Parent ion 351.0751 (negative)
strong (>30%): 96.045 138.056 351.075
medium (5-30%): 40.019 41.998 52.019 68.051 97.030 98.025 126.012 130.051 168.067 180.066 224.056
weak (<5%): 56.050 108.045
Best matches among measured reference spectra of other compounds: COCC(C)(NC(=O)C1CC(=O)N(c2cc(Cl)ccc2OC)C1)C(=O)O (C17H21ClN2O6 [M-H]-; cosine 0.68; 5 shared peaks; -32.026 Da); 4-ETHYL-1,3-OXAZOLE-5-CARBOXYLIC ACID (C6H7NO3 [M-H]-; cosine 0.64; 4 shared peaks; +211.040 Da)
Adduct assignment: [M-H]-
Candidate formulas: C16H17ClN2O5 (-0.6 ppm), C10H12N10O3S (+2.6 ppm), C7H16ClF3N8OS (+4.4 ppm), C12H18F2N4O2S2 (-4.4 ppm), C12H24ClF2O3PS (-4.7 ppm); 59 CHNOPSFCl formulas within 5 ppm
Neutral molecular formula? C16H17ClN2O5
Formula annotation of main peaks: 168.067 C8H10NO3-; 138.056 C7H8NO2-; 130.051 C5H8NO3-; 98.025 C4H4NO2-; 97.030 C5H5O2-; 96.045 C5H6NO-; 68.051 C4H6N-; 52.019 C3H2N-
Structure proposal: O=C(NC1(C(=O)O)CCOC1)C1CC(=O)N(c2ccccc2Cl)C1
Instrument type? Orbitrap ID-X, MSn scans merged into one pseudo-MS2
CE: stepped or merged NCE 20/30/40/60
